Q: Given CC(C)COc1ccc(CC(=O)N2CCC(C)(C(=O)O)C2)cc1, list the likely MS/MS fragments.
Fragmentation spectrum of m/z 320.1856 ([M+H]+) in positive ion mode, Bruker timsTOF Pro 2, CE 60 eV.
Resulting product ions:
[77.039,15]
[79.055,3]
[84.081,19]
[107.049,100]
